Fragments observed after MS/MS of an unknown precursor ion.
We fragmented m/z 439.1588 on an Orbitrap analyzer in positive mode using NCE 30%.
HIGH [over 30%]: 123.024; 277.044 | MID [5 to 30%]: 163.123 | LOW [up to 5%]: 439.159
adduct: [M+H]+
formula: C23H23FN4O2S
groups: amide, aniline nitrogen, benzene ring, piperazine, thiazole, aryl fluoride
smiles: O=C(Nc1nc(CCC(=O)N2CCN(c3ccccc3)CC2)cs1)c1ccc(F)cc1
